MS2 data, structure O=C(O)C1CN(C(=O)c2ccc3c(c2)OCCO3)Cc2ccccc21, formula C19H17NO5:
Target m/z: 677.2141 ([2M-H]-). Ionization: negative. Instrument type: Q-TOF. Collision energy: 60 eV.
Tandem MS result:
peak_mz	rel. int.	label
130.0656	6	C9H8N-
135.0443	6	C8H7O2-
158.0584	2
158.0609	2	C10H8NO-
266.0836	7	C16H12NO3-
294.1133	100	C18H16NO3-
